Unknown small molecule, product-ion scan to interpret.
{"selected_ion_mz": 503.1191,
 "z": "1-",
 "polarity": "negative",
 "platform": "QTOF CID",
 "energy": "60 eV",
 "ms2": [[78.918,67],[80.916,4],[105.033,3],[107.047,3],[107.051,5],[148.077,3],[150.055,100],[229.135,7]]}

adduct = [M+HCOO]-
formula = C23H27BrN2O3
rdbe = 11
name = N-{1-[(4-bromophenyl)methyl]cyclohexyl}-2-[4-(carbamoylmethyl)phenoxy]acetamide
smiles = c1(CC(N)=O)ccc(OCC(=O)NC2(Cc3ccc(Br)cc3)CCCCC2)cc1
